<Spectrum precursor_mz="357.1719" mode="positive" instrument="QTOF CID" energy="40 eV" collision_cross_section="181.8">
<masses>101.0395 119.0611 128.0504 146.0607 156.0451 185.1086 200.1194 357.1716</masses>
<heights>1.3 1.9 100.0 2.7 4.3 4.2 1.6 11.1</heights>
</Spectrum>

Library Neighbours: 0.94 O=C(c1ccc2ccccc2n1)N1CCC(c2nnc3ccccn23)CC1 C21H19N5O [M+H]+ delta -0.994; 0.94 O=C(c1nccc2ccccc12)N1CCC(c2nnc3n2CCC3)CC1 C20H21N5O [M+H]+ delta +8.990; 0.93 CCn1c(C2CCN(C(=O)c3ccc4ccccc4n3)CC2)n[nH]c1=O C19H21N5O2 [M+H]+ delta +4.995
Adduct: [M+H]+
Candidate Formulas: C11H23ClF2N8O (-1.5 ppm), C22H20N4O (+2.6 ppm), C9H22F2N10OS (-5.8 ppm); 57 CHNOPSFCl formulas within 10 ppm
Formula: C22H20N4O
Precursor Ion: C22H21N4O+
Fragments: 185.1086 C12H13N2+; 156.0451 C10H6NO+; 128.0504 C9H6N+
Smiles: O=C(c1ccc2ccccc2n1)N1CCC(c2nc3ccccc3[nH]2)CC1
